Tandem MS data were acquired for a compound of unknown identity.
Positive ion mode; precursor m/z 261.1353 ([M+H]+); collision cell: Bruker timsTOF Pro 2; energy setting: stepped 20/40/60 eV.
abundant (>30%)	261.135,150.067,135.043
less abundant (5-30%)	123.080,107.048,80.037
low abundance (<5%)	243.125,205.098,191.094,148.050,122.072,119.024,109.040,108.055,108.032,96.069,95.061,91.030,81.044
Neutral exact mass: 260.1273. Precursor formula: C13H17N4O2+. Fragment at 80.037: C4H4N2+. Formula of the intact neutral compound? C13H16N4O2. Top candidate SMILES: CCCc1cc(C(=O)Nc2ccc(NC)nc2)no1. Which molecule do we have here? N-[6-(methylamino)pyridin-3-yl]-5-propyl-1,2-oxazole-3-carboxamide.
